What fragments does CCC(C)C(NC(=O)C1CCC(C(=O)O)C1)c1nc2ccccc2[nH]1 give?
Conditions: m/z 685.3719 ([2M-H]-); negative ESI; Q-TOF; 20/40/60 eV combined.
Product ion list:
138.055=4 (C7H8NO2-), 202.135=10 (C12H16N3-), 324.170=4 (C19H22N3O2-), 342.184=100 (C19H24N3O3-).
CCS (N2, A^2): 263.3
